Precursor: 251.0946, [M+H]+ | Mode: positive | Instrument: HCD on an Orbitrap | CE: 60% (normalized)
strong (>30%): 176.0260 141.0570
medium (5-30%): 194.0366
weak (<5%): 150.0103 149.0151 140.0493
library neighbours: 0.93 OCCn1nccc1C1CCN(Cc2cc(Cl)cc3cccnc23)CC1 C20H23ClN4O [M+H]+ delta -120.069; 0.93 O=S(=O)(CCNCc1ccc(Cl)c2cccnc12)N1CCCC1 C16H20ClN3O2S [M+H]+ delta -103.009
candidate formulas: C13H15ClN2O (+0.1 ppm), C6H14F4N4S (-0.8 ppm), C12H15N2O2P (+0.8 ppm), C8H12F2N4O3 (-1.7 ppm), C11H19FOS2 (+4.8 ppm); 9 CHNOPSFCl formulas within 5 ppm
formula: C13H15ClN2O
precursor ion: C13H16ClN2O+
fragments: 176.0260 C10H7ClN+; 141.0570 C10H7N+; 140.0493 C10H6N+
smiles: CC(O)CNCc1ccc(Cl)c2cccnc12
